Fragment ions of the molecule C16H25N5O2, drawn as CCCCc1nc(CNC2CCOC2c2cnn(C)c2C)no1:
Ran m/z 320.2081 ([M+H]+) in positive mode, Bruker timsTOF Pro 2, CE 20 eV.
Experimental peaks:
[302.198, 100.0] (C16H24N5O+)
[290.198, 96.9] (C15H24N5O+)
[320.209, 64.3] (C16H26N5O2+)
[176.119, 55.9] (C10H14N3+)
[165.104, 55.0] (C9H13N2O+)
[194.129, 35.8] (C10H16N3O+)
[164.119, 30.9] (C9H14N3+)
[218.141, 30.7] (C11H16N5+)
[206.141, 16.5] (C10H16N5+)
[137.071, 13.9] (C7H9N2O+)
[140.082, 13.3] (C6H10N3O+)
[109.076, 13.0] (C6H9N2+)
[201.114, 12.7]
[181.122, 10.5]
[163.111, 8.9]
[189.115, 8.7]
CCS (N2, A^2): 181.1
